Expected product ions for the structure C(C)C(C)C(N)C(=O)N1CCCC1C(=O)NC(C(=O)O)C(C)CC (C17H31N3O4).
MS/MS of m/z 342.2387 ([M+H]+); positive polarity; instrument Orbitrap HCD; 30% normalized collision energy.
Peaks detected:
mass|I(rel)
229.1555|1.00
211.1448|0.04
183.1497|0.12
126.0551|0.02
98.0600|0.03
86.0963|0.23
70.0650|0.83
